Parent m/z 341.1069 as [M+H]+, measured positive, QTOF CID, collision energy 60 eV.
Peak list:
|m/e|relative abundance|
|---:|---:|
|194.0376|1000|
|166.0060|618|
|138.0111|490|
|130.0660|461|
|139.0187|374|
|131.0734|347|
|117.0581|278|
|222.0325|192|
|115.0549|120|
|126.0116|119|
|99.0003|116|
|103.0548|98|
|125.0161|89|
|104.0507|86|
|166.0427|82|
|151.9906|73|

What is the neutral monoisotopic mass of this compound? 340.0990. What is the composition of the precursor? C16H19ClFN2O3+. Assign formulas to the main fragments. 131.0734 C9H9N+; 130.0660 C6H9FNO+; 117.0581 C5H8FNO+; 115.0549 C6H8FO+; 104.0507 C4H7FNO+; 103.0548 C5H8FO+. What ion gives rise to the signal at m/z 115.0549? C6H8FO+. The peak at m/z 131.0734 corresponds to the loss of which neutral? C7H10ClFNO3. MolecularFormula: C16H18ClFN2O3. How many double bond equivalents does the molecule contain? 8. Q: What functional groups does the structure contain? amide; lactam; alcohol; benzene ring; pyrrolidine; aryl chloride. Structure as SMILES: O=C1CCCN1c1ccc(Cl)c(C(=O)N2CC(F)CC2CO)c1.
